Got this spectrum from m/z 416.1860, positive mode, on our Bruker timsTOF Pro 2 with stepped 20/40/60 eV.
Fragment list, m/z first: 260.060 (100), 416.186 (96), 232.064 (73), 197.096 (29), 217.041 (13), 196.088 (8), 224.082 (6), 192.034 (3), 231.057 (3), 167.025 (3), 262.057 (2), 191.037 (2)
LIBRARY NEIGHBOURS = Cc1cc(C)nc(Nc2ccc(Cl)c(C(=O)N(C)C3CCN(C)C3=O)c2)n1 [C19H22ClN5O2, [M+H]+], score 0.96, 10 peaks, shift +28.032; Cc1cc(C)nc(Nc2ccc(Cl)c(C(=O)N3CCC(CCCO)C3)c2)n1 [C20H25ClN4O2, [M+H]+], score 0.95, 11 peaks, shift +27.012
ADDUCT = [M+H]+
FORMULA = C21H26ClN5O2
RDBE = 11
GROUPS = amide; aniline nitrogen; benzene ring; piperidine; pyrimidine; aryl chloride
SMILES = CNC(=O)CC1CCN(C(=O)c2cc(Nc3nc(C)cc(C)n3)ccc2Cl)CC1
